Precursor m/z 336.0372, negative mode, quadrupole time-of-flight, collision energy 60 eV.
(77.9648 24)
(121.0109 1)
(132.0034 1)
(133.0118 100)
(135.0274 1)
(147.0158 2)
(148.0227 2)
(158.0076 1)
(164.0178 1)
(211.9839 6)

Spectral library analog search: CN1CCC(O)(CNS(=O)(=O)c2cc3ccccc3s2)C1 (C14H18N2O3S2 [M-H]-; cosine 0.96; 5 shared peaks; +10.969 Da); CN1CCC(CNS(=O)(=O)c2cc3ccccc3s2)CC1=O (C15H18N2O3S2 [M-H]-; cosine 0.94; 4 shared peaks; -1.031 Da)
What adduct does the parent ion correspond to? [M-H]-
Anyone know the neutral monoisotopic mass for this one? 337.0442
Candidate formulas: C15H15NO4S2 (+0.7 ppm), C8H12F5N5S2 (-2.8 ppm), C13H12FN5OS2 (-6.7 ppm); 97 CHNOPSFCl formulas within 10 ppm
Formula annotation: C15H15NO4S2
Assigned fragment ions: 211.9839 C8H6NO2S2-, 133.0118 C8H5S-, 77.9648 NO2S-
Identify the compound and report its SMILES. CC1C2CN(S(=O)(=O)c3csc4ccccc34)C1(C(=O)O)C2
Common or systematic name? rac-(1R,4S,5S)-2-(1-benzothiophene-3-sulfonyl)-5-methyl-2-azabicyclo[2.1.1]hexane-1-carboxylic acid
